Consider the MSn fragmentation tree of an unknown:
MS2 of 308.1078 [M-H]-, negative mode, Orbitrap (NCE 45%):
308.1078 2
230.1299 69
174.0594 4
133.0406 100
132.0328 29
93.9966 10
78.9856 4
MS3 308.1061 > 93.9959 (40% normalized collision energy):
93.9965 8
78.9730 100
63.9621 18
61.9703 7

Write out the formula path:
C14H18N3O3S- -(C13H14N2O)-> CH4NO2S-
1. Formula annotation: C14H19N3O3S
2. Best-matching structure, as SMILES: CS(=O)(=O)N1CCC(CNc2nc3ccccc3o2)CC1
